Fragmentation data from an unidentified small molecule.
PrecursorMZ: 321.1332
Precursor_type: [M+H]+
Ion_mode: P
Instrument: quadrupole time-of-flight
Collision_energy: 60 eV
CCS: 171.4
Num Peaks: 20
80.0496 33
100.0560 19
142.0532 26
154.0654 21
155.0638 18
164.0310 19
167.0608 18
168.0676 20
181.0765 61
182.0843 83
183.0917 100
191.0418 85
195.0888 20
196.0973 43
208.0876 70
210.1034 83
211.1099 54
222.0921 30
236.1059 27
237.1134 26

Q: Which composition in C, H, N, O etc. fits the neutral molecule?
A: C16H15F3N4
Q: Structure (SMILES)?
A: Cc1cc(N(C)C)n2nc(C(F)(F)F)c(-c3ccccc3)c2n1
